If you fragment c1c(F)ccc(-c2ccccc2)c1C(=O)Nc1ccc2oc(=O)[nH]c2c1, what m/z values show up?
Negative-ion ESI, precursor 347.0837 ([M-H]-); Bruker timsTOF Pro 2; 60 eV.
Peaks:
{"x": [91.0301,101.0392,105.0229,119.0240,120.0329,132.0087,134.0243,147.0198,148.0275,159.0205,175.0144], "rel": [3,6,3,4,3,3,11,4,100,9,24], "assignment": ["","","","C6H3N2O-","C6H4N2O-","C7H2NO2-","C7H4NO2-","C7H3N2O2-","C7H4N2O2-","C8H3N2O2-","C8H3N2O3-"]}
CCS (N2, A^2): 176.7
